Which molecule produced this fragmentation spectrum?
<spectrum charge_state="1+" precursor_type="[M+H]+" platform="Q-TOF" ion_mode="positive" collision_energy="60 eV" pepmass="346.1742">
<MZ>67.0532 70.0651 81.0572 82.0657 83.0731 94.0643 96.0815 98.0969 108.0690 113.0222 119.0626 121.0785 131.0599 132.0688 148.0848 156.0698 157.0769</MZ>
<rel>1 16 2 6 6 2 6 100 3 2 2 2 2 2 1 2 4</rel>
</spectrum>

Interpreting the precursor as [M+H]+ gives M = 346.1742 - 1.0073, i.e. 345.1669 Da.
Formula: C16H22F3N3O2, +1.5 ppm, RDBE 6 (one of 48 candidates at 10 ppm).
Working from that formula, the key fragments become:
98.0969 C6H12N+, loss of C10H11F3N2O2
96.0815 C6H10N+, loss of C10H13F3N2O2
83.0731 C5H9N+, loss of C11H14F3N2O2
82.0657 C5H8N+, loss of C11H15F3N2O2
70.0651 C4H8N+, loss of C12H15F3N2O2
Verdict: CN1CCC(Nc2ccccc2NC(=O)COCC(F)(F)F)CC1 (formula C16H22F3N3O2).
